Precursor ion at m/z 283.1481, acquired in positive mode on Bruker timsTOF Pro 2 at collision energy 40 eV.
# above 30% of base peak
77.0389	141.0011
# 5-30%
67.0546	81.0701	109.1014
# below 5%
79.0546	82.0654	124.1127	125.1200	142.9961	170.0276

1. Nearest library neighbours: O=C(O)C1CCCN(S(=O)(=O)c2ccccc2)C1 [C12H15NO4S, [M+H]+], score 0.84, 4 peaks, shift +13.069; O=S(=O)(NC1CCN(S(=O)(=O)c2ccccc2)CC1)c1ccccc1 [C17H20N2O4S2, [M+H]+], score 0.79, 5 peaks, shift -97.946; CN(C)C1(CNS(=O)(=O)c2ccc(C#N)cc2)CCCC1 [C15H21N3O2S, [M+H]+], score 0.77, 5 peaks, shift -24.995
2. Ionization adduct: [M+H]+
3. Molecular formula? C14H22N2O2S
4. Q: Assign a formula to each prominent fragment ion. 141.0011 C6H5O2S+; 109.1014 C8H13+; 77.0389 C6H5+
5. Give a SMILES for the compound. NC1(CNS(=O)(=O)c2ccccc2)CCCCCC1
